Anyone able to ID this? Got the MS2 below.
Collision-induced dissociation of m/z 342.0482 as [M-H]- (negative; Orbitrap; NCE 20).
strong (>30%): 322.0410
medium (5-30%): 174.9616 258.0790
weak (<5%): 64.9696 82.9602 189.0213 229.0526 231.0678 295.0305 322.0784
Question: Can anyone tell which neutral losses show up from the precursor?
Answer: FH (hydrogen fluoride) to 322.0410
Question: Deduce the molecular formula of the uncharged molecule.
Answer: C14H15ClFN3O2S
Question: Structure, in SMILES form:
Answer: O=S(=O)(c1cc(Cl)ccc1F)N1CCCC(c2ncc[nH]2)C1
